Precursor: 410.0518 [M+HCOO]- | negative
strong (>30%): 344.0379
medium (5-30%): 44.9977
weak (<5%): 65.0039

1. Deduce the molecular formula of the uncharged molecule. C17H13F2NO4S
2. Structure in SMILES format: CS(=O)(=O)c1ccc(Oc2cc(F)cc(C#N)c2)c2c1C(O)C(F)C2
3. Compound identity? HIF-2alpha-IN-2
4. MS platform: Orbitrap ID-X
5. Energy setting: NCE 20
